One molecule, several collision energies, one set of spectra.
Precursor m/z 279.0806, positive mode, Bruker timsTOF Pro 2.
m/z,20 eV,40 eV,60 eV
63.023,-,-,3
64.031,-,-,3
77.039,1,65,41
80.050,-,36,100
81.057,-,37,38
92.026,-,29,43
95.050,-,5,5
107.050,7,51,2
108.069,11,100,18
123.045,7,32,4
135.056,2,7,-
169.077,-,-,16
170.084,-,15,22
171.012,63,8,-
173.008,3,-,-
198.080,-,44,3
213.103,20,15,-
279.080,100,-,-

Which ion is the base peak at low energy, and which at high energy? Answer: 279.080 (C13H15N2O3S+) and 80.050 (C5H6N+), respectively.
Adduct	[M+H]+
Fragments	171.012 C7H7O3S+, 108.069 C6H8N2+, 107.050 C7H7O+, 92.026 C6H4O+, 80.050 C5H6N+, 77.039 C6H5+
Formula	C13H14N2O3S
Smiles	O(C)c1ccc(S(=O)(=O)Nc2cc(C)ccn2)cc1
